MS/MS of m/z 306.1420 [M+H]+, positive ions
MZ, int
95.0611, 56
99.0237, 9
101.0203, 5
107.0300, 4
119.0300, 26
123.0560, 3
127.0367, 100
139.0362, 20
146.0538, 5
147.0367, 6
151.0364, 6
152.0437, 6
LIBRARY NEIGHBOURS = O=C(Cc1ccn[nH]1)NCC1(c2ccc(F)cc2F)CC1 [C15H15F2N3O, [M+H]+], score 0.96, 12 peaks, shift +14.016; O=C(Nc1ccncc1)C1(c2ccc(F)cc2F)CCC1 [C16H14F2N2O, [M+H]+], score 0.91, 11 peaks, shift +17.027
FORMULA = C16H17F2N3O
PRECURSOR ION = C16H18F2N3O+
FRAGMENTS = 152.0437 C9H6F2+; 151.0364 C9H5F2+; 139.0362 C8H5F2+; 127.0367 C7H5F2+
GROUPS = amide, benzene ring, pyrazole, aryl fluoride
SMILES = Cc1cc(CC(=O)NCC2(c3ccc(F)cc3F)CC2)n[nH]1
INSTRUMENT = Bruker timsTOF Pro 2
COLLISION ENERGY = 60 eV
CCS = 170.5
